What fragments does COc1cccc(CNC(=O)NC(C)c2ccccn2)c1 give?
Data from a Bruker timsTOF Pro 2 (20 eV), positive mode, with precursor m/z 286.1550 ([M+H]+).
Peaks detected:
 ProductMz norm. int. Annotation
  149.0716       1.00   C8H9N2O+
  123.0923       0.99   C7H11N2+
  106.0656       0.58     C7H8N+
  121.0655       0.04     C8H9O+
Ion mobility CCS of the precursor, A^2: 166.7
